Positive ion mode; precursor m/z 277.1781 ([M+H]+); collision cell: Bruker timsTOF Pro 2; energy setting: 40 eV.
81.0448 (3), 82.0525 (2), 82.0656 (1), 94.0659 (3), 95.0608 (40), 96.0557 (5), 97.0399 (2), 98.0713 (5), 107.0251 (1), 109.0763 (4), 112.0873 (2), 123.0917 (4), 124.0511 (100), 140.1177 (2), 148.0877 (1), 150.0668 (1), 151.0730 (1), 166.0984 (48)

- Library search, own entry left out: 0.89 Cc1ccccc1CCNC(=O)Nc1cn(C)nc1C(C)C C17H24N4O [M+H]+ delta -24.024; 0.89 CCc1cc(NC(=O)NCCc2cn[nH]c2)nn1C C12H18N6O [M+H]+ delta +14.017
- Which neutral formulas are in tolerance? C13H20N6O (+3.5 ppm), C15H26F2S (-5.4 ppm), C8H20F4N6 (+8.2 ppm); 12 CHNOPSFCl formulas within 10 ppm
- Composition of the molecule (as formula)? C13H20N6O
- Note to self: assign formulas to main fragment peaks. 166.0984 C8H12N3O+, 124.0511 C5H6N3O+, 98.0713 C4H8N3+, 96.0557 C4H6N3+, 95.0608 C5H7N2+
- Which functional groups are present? urea; pyrazole
- SMILES: CC(C)c1nn(C)cc1NC(=O)NCCc1cn[nH]c1
